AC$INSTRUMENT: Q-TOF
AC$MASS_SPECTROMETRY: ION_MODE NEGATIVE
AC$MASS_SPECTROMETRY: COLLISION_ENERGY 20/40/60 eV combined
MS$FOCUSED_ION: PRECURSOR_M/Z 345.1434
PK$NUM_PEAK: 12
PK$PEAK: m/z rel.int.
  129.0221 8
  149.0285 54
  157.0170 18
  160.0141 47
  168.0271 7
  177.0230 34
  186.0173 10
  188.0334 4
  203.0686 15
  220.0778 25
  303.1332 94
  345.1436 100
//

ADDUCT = [M-H]-
NEUTRAL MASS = 346.1504
PRECURSOR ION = C16H20F3N2O3-
FRAGMENTS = 303.1332 C14H18F3N2O2-; 220.0778 C12H11FNO2-; 160.0141 C7H3F3O-
NEUTRAL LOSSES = C2H2O (ketene) to 303.1332
FORMULA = C16H21F3N2O3
RDBE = 6
GROUPS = amide, benzene ring, trifluoromethyl
SMILES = FC(F)(F)c1cc(OC(C)C)ccc1CNC(=O)C(C)NC(C)=O
NAME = 2-acetamido-N-{[4-(propan-2-yloxy)-2-(trifluoromethyl)phenyl]methyl}propanamide
